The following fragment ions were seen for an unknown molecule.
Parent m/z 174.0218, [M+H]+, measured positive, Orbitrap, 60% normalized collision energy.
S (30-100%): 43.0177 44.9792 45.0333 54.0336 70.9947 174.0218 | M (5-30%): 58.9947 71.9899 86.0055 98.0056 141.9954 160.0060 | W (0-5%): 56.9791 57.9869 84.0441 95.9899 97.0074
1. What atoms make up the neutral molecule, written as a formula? C6H7NO3S
2. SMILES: COCc1nc(C(=O)O)cs1
